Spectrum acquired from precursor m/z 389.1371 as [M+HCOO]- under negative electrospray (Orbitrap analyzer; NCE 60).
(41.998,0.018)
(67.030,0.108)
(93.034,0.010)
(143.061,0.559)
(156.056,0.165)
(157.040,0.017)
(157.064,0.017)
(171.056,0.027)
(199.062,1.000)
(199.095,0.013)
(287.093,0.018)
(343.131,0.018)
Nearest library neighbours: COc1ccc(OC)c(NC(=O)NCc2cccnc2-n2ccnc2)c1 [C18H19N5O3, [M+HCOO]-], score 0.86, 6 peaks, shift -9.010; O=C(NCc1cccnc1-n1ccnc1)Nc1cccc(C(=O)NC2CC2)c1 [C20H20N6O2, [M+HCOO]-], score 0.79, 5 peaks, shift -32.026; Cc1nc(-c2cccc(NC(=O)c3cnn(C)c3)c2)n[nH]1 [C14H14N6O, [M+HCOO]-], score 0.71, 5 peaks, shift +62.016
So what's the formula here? C19H16N6O
Peak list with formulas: 199.062 C10H7N4O-; 156.056 C9H6N3-; 143.061 C9H7N2-; 67.030 C3H3N2-
Total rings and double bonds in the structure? 15
What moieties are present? amide; benzene ring; imidazole
What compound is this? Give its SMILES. Cc1nc(-c2cccc(NC(=O)c3ccc(-n4ccnc4)cc3)c2)n[nH]1
